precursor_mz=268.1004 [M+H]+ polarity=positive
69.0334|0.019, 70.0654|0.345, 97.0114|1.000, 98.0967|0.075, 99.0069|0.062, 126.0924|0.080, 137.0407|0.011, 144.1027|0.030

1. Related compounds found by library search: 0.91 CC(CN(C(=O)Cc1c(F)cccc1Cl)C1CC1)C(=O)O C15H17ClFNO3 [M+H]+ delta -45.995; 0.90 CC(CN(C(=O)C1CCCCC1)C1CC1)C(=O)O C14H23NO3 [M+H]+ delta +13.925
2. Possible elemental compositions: C13H17NO3S (+0.8 ppm), C10H18FNO4S (-3.5 ppm), C7H18N5O2PS (+4.6 ppm), C11H14FN5S (-8.5 ppm), C5H13F4N5O3 (-8.7 ppm); 19 CHNOPSFCl formulas within 10 ppm
3. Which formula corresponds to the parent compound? C13H17NO3S
4. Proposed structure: CC(CN(C(=O)Cc1ccsc1)C1CC1)C(=O)O
5. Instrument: Bruker timsTOF Pro 2
6. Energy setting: 40 eV
7. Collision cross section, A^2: 156.3
